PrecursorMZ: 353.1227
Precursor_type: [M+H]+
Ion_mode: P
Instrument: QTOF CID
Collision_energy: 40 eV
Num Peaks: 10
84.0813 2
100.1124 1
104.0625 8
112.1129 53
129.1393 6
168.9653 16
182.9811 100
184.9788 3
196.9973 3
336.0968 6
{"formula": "C17H25BrN2O", "smiles": "CC(CC(=O)N1CCCC(C(C)N)C1)c1ccccc1Br"}
